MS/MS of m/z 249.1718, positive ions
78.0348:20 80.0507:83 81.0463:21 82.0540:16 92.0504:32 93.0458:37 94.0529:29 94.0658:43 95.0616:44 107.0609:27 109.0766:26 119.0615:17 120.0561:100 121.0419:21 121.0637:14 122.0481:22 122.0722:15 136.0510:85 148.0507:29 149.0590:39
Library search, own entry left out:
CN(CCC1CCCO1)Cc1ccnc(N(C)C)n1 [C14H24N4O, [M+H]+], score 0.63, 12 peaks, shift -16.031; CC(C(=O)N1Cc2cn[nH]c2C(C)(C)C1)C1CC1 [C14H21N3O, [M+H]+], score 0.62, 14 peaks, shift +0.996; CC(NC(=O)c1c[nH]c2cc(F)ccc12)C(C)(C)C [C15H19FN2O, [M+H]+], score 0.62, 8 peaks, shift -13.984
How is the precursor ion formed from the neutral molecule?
[M+H]+
Molecular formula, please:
C13H20N4O
Structural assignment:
Cn1cc(NC(=O)NC2CC2(C)C)c(C2CC2)n1
Annotated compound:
1-(3-cyclopropyl-1-methyl-1H-pyrazol-4-yl)-3-[(1S)-2,2-dimethylcyclopropyl]urea
MS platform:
Bruker timsTOF Pro 2
Which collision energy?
60 eV
CCS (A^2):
163.1
